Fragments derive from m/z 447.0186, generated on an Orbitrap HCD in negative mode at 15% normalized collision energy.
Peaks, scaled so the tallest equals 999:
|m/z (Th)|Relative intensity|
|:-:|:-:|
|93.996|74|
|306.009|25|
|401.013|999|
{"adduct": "[M+HCOO]-", "precursor_ion": "C17H17Cl2N2O6S-", "neutral_losses": "CH2O2 (formic acid from the adduct) to 401.013", "formula": "C16H16Cl2N2O4S", "smiles": "CNS(=O)(=O)c1cc(C(=O)N2CCc3c(Cl)cc(Cl)cc3C2)c(C)o1"}
